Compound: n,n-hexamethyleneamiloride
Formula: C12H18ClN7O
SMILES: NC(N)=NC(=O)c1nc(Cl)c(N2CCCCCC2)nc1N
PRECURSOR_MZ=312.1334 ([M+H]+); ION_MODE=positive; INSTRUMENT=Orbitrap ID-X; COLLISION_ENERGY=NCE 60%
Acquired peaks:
(55.0543 : 0.036) C4H7+|(79.0542 : 0.028) C6H7+|(115.0058 : 0.020)|(129.0214 : 1.000)|(147.0918 : 0.068)|(148.0996 : 0.021)|(155.0372 : 0.023)|(183.0686 : 0.615)|(253.0854 : 0.092) C11H14ClN4O+|(271.0961 : 0.082)
